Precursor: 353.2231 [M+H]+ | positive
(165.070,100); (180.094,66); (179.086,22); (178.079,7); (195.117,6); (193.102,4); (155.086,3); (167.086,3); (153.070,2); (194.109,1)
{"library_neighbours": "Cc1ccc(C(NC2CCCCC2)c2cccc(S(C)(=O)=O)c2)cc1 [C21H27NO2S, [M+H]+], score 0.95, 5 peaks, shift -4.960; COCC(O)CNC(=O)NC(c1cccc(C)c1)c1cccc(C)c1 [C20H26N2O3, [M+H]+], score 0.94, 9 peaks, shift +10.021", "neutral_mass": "352.2151", "formula": "C22H28N2O2", "fragments": "195.117 C15H15+, 193.102 C15H13+, 180.094 C14H12+, 179.086 C14H11+, 178.079 C14H10+", "smiles": "Cc1cccc(C(NC(=O)N2CCCC(CO)C2)c2cccc(C)c2)c1", "instrument": "Bruker timsTOF Pro 2", "collision_energy": "60 eV", "ccs": "189.7"}
